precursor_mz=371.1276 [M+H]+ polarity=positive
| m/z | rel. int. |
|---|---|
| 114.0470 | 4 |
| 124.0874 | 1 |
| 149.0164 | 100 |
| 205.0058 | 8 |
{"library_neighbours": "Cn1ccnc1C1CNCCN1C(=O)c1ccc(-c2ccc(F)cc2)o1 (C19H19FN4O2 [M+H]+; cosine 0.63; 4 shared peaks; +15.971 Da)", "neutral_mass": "370.1197", "candidate_formulas": "C16H22N2O6S (+1.3 ppm), C19H19ClN4O2 (+1.8 ppm), C18H24FO3PS (+9.6 ppm); 120 CHNOPSFCl formulas within 10 ppm", "formula": "C19H19ClN4O2", "fragments": "205.0058 C11H6ClO2+; 149.0164 C9H6Cl+; 114.0470 C9H6+", "smiles": "Cn1cc(N2CCN(C(=O)c3ccc(-c4ccccc4Cl)o3)CC2)cn1", "instrument": "Bruker timsTOF Pro 2", "collision_energy": "60 eV", "ccs": "192.3"}
